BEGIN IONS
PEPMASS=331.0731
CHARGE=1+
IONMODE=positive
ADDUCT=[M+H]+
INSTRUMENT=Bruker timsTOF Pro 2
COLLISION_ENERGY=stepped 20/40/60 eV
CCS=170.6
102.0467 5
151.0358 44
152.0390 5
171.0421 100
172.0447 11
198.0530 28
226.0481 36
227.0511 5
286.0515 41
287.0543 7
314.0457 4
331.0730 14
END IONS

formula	C14H13F3N2O2S
smiles	CC(SCc1coc(-c2ccc(C(F)(F)F)cc2)n1)C(N)=O
